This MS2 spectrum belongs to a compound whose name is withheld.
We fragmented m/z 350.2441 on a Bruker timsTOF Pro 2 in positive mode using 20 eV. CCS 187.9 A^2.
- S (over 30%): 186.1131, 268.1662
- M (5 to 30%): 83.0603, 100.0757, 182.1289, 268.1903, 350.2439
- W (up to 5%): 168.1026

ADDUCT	[M+H]+
FORMULA	C19H31N3O3
SMILES	CCC(OC1CCCCC1)C(=O)N1CCOC(C)(c2cnn(C)c2)C1
